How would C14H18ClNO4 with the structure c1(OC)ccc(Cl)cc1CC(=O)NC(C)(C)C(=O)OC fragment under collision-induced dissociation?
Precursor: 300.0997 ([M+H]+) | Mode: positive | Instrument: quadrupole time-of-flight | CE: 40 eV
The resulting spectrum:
intense | 125.016 [C7H6Cl+], 155.027 [C8H8ClO+]
moderate | 89.039 [C7H5+], 91.055 [C7H7+], 118.087 [C5H12NO2+], 127.031 [C7H8Cl+]
faint | 73.065 [C4H9O+], 99.000 [C5H4Cl+], 153.022
Collision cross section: 168.5
